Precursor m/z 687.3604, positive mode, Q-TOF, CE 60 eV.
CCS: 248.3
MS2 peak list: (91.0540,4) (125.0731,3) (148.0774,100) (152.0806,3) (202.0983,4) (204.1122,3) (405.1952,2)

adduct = [2M+H]+
formula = C16H21N7O2
fragments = 202.0983 C11H12N3O+, 148.0774 C9H10NO+, 91.0540 C7H7+
groups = amide, aniline nitrogen, benzene ring, piperazine
smiles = CN(C)c1ccc(C(=O)N2CCN(C(=O)Cn3cnnn3)CC2)cc1
name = 1-{4-[4-(dimethylamino)benzoyl]piperazin-1-yl}-2-(1H-1,2,3,4-tetrazol-1-yl)ethan-1-one
